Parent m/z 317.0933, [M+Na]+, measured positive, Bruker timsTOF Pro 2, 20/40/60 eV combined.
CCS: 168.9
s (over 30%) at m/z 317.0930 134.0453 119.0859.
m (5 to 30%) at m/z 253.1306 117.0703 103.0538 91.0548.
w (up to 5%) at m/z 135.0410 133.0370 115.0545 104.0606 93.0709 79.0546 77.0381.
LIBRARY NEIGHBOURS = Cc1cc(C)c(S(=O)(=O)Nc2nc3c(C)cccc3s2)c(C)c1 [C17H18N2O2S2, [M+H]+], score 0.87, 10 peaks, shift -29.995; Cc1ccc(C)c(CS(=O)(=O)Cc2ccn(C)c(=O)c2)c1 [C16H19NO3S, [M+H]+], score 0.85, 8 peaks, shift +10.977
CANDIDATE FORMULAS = C14H18N2O3S (+0.9 ppm), C9H19ClN6OS (+3.8 ppm), C13H23ClO3S (-5.3 ppm), C12H17F3N2OS (+9.2 ppm); 38 CHNOPSFCl formulas within 10 ppm
FORMULA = C14H18N2O3S
SMILES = Cc1ccc(C)c(CS(=O)(=O)C(C)c2nnc(C)o2)c1
